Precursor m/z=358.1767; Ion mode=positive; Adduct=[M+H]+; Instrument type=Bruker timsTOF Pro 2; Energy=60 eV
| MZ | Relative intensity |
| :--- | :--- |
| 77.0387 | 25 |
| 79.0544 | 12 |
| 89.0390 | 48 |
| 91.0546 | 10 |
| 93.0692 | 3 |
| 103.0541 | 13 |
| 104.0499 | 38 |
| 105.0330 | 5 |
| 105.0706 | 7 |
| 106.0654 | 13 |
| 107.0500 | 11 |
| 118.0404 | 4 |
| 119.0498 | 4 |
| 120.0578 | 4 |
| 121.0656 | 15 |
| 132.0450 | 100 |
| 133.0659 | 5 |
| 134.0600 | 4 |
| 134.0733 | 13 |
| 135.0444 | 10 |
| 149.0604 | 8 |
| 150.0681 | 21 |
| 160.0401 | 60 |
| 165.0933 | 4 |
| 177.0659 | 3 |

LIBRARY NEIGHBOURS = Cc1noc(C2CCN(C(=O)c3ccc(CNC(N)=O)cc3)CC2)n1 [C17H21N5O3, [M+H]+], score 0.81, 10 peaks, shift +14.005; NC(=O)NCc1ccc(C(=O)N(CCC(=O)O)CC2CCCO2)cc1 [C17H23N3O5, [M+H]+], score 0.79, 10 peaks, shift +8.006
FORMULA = C19H23N3O4
FRAGMENTS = 160.0401 C9H6NO2+, 132.0450 C8H6NO+, 89.0390 C7H5+
SMILES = COc1ccc(CCNC(=O)c2ccc(CNC(N)=O)cc2)cc1OC
NAME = 4-[(carbamoylamino)methyl]-N-[2-(3,4-dimethoxyphenyl)ethyl]benzamide
